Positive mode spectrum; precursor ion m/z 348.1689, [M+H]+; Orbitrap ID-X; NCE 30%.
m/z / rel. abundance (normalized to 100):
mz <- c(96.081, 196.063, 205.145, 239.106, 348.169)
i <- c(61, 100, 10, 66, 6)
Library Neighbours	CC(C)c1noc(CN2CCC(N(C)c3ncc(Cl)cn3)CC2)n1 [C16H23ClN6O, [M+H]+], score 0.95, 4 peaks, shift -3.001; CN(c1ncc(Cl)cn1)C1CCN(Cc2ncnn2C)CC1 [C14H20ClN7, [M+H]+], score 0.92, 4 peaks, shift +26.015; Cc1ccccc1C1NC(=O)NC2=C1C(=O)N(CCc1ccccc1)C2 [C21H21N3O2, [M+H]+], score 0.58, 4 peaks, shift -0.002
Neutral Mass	347.1625
Formula	C16H22ClN7
Fragments	239.106 C11H16ClN4+, 205.145 C11H17N4+, 196.063 C9H11ClN3+, 96.081 C6H10N+
Smiles	CN(c1ncc(Cl)cn1)C1CCN(Cc2nnc3n2CCC3)CC1
